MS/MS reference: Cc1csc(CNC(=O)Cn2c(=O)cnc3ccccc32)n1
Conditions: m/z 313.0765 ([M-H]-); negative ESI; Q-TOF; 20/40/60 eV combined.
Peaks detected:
* 159.0564(100) <C9H7N2O->
* 145.0415(40) <C8H5N2O->
* 131.0620(35) <C8H7N2->
* 117.0462(10) <C7H5N2->
* 313.0761(5) <C15H13N4O2S->
* 129.0452(4)
* 102.0344(3)
* 77.0398(2)
